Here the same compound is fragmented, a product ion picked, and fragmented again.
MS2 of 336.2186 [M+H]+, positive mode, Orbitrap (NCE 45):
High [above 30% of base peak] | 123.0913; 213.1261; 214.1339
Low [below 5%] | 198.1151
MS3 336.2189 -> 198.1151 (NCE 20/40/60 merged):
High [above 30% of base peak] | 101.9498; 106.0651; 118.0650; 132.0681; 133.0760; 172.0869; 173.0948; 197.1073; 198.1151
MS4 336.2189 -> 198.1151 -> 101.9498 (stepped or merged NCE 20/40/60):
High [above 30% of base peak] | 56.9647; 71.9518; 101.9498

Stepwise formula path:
C20H26N5+ -(C7H12N3)-> C13H14N2+
1. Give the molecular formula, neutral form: C20H25N5
2. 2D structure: Cc1cc(C(C)Nc2ccc(-c3cn4c(n3)CCCC4)cc2)nn1C
